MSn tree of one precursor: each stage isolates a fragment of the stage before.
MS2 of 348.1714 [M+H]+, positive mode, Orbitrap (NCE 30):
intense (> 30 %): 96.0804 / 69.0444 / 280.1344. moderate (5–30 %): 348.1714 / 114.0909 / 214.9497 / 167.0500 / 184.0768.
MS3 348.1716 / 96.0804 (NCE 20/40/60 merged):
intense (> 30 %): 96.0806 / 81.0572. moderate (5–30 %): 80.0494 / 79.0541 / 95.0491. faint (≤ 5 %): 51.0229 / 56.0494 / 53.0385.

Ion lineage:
C18H23FN3O3+, minus C12H13FN2O3 gives C6H10N+
- Best-fit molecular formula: C18H22FN3O3
- Candidate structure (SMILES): O=C(CCOc1ccccc1F)NC1CC(Cn2ccnc2)CC1O
